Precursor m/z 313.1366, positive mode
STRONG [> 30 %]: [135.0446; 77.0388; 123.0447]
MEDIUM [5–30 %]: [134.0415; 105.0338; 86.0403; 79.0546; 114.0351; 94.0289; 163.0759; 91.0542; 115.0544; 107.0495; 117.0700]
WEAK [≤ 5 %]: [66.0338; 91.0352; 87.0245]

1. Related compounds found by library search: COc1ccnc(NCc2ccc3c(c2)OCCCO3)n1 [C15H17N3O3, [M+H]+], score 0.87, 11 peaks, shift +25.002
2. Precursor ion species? [M+H]+
3. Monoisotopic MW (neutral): 312.1285
4. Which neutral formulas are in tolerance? C8H18F2N8OS (+0.3 ppm), C15H18F2N2O3 (+2.5 ppm), C13H23F2O4P (-2.8 ppm), C15H21FN2O2S (-4.7 ppm); 40 CHNOPSFCl formulas within 10 ppm
5. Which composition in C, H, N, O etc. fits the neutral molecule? C15H18F2N2O3
6. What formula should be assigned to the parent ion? C15H19F2N2O3+
7. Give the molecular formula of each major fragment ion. 135.0446 C8H7O2+, 134.0415 C5H6F2NO+, 77.0388 C6H5+
8. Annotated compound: N-[(3,4-dihydro-2H-1,5-benzodioxepin-7-yl)methyl]-3,3-difluoropyrrolidine-1-carboxamide
9. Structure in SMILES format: O=C(NCc1ccc2c(c1)OCCCO2)N1CCC(F)(F)C1
10. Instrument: Bruker timsTOF Pro 2
11. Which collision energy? 60 eV
12. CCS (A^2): 172.2
